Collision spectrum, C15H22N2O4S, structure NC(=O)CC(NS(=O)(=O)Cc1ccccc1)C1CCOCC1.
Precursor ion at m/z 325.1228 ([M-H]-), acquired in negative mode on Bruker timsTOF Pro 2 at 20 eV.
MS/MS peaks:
strong (>30%): 170.028 266.086 325.124
medium (5-30%): 155.017
weak (<5%): 175.030 176.038 234.068
